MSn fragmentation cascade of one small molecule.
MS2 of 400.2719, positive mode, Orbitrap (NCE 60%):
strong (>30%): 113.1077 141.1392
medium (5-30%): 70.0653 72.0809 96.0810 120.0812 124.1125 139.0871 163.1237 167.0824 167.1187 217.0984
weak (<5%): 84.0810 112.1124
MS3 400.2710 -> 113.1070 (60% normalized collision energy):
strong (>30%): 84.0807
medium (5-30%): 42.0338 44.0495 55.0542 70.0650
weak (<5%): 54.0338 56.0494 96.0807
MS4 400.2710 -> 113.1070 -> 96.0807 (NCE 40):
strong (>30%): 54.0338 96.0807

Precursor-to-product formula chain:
C22H34N5O2+ -(C16H21N3O2)-> C6H13N2+ -(H3N)-> C6H10N+
1. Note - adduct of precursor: [M+H]+
2. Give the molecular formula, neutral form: C22H33N5O2
3. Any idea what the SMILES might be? O=C(CCNC(=O)N1CCC(N2CCCC2)C1)N1CCN(c2ccccc2)CC1
